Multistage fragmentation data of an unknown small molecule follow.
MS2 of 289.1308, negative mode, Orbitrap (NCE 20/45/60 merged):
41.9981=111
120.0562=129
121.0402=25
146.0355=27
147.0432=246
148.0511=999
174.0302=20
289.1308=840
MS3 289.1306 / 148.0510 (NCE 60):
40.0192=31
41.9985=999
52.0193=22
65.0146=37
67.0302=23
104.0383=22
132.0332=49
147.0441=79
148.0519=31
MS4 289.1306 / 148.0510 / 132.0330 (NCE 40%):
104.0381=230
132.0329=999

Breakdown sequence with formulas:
C14H17N4O3-, minus C7H11NO2 gives C7H6N3O-, minus H2N gives C7H4N2O-
1. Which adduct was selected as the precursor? [M-H]-
2. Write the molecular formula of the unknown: C14H18N4O3
3. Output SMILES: O=C(CN1CCCC1CO)Nc1ccc2[nH]c(=O)[nH]c2c1
